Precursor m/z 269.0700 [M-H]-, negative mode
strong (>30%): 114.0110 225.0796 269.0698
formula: C12H15ClN2O3
neutral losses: CO2 (carbon dioxide) to 225.0796
smiles: Cn1cc(Cl)cc1C(=O)N1CCCC(C(=O)O)C1
name: 1-(4-chloro-1-methyl-1H-pyrrole-2-carbonyl)piperidine-3-carboxylic acid
instrument: Bruker timsTOF Pro 2
collision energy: 20/40/60 eV combined
ccs: 171.2
